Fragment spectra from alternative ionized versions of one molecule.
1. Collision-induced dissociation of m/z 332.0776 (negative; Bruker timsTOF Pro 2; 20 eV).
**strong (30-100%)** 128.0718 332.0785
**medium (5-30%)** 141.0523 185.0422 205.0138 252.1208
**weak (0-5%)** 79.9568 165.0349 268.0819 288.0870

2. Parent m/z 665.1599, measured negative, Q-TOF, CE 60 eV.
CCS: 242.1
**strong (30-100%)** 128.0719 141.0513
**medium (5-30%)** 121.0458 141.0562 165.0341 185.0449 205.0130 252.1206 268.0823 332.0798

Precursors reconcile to 333.0849 from 332.0776 as [M-H]-; 333.0836 from 665.1599 as [2M-H]-.
Formula:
C14H17F2NO4S
Identify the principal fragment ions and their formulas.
from the [2M-H]- precursor, 128.0719 C6H10NO2-; 121.0458 C8H6F-
Can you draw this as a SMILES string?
C(F)(F)c1ccc(CS(=O)(=O)N2CCCCC2C(=O)O)cc1
